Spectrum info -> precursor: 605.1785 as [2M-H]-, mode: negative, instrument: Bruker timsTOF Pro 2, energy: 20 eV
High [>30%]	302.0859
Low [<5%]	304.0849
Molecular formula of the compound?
C16H17NO3S
Write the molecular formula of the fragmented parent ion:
C32H33N2O6S2-
Fragment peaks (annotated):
302.0859 C16H16NO3S-
